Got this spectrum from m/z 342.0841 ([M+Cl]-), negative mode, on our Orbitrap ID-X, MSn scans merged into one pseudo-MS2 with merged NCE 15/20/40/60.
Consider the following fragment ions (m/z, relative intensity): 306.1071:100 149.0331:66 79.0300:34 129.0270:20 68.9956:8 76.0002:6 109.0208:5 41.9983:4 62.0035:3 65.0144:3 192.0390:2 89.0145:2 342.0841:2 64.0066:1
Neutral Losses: ClH (hydrogen chloride) to 306.1071
Formula: C12H16F3N3O3
Rdbe: 5
Groups: amide, alcohol, pyrazole, trifluoromethyl
Smiles: Cc1c(C(=O)NC2(CCO)CCOC2)n[nH]c1C(F)(F)F
